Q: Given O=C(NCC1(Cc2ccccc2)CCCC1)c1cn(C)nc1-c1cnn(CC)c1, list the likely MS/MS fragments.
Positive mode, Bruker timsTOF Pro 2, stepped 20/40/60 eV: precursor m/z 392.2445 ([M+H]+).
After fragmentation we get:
```text
"91.0550","20" <C7H7+>
"148.0518","7"
"162.0667","3"
"175.0620","22" <C8H7N4O+>
"176.0795","3"
"203.0939","100" <C10H11N4O+>
"220.1200","3" <C10H14N5O+>
"392.2462","80" <C23H30N5O+>
```
